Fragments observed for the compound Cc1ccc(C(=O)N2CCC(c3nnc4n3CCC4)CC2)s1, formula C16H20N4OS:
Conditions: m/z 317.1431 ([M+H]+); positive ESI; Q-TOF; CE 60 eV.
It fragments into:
big peaks, 30-100%: m/z 125.0061 [C6H5OS+]
mid-size peaks, 5-30%: m/z 127.0026, 97.0110 [C5H5S+]
small peaks, 0-5%: m/z 176.1189 [C10H14N3+], 149.0950, 148.0875 [C8H10N3+]
